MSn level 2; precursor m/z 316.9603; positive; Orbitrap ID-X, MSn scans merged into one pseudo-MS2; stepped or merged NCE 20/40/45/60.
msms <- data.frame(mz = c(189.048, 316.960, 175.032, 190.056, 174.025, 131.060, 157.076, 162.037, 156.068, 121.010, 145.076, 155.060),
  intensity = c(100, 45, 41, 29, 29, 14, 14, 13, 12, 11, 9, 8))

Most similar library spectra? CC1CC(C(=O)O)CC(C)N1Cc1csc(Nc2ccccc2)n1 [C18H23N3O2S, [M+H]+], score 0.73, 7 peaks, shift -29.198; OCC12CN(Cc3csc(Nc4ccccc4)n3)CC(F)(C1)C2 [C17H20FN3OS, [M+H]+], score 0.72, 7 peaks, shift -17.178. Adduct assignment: [M+H]+. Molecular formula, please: C10H9IN2S. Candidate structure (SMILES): Cc1sc(C)c(-c2ccncn2)c1I. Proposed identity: 4-(4-iodo-2,5-dimethyl-3-thienyl)pyrimidine.
